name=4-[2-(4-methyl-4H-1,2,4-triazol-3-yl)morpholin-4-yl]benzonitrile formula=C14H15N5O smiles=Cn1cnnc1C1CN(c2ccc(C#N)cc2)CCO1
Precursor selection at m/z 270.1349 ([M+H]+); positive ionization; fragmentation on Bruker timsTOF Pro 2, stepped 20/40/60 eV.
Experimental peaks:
84.0564:14[C3H6N3+] 102.0345:12[C7H4N+] 131.0614:23[C8H7N2+] 143.0616:13[C9H7N2+] 145.0770:27[C9H9N2+] 173.0720:47[C10H9N2O+] 187.0877:29[C11H11N2O+] 270.1360:100[C14H16N5O+]
